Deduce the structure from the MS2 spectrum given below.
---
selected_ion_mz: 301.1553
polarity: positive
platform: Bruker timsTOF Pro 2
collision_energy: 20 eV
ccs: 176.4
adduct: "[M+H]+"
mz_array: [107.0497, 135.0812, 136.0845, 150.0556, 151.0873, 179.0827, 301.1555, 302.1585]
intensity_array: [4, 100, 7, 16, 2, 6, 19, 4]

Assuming [M+H]+, subtracting the adduct gives 301.1553 - 1.0073 = 300.1480 Da for the neutral.
Neutral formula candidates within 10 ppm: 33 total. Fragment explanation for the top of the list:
C14H21FN2O4 -1.7 ppm, 97%
C17H20N2O3 +2.1 ppm, 97%
C14H24N2O3S -9.1 ppm, 97%
Fragment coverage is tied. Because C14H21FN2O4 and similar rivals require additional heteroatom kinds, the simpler C17H20N2O3 is chosen (+2.1 ppm; RDBE 9).
Explained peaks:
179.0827 C9H11N2O2+, loss of C8H10O
150.0556 C8H8NO2+, loss of C9H13NO
135.0812 C9H11O+, loss of C8H10N2O2
107.0497 C7H7O+, loss of C10H14N2O2
Interpreted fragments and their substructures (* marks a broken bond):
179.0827 *CNC(=O)C1(c2cc(C)no2)CC1
150.0556 *C(=O)C1(c2cc(C)no2)CC1
135.0812 *Cc1cccc(OCC)c1
So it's CCOc1cccc(CNC(=O)C2(c3cc(C)no3)CC2)c1, which fits C17H20N2O3.
